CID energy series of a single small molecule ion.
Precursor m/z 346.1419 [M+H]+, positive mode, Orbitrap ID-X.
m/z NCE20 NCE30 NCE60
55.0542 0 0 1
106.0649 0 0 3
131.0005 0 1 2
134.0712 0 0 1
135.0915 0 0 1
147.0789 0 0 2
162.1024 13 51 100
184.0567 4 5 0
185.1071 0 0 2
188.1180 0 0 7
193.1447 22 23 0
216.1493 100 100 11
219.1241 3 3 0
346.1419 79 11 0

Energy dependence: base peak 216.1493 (C13H18N3+) at low CE -> 162.1024 (C9H12N3+) at high CE.
- Formula: C17H20ClN5O
- 2D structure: c1(OC2CCN(c3ncnc4c3CCCC4)CC2)ncc(Cl)cn1
